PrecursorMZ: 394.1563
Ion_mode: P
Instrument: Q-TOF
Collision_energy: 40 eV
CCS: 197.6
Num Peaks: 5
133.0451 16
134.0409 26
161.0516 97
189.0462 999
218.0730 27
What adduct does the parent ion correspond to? [M+H]+. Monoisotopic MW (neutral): 393.1489. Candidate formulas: C22H20FN3O3 (+0.4 ppm), C17H21ClFN7O (+2.6 ppm), C20H25FNO4P (-3.8 ppm); 121 CHNOPSFCl formulas within 10 ppm. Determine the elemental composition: C22H20FN3O3. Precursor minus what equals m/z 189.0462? C12H15NO2. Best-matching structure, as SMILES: O=C(c1ccc(-n2cccn2)c(F)c1)N1CCC(C(=O)O)(c2ccccc2)CC1.
